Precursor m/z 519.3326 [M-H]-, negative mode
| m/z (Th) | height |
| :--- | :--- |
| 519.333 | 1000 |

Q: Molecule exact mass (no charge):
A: 520.3400
Q: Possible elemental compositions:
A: C30H48O7 (-0.2 ppm), C23H45FN6O6 (+2.7 ppm), C25H50FN4O2PS (+4.4 ppm); 54 CHNOPSFCl formulas within 5 ppm
Q: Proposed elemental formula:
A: C30H48O7
Q: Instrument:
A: Orbitrap ID-X
Q: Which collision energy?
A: 20% (normalized)
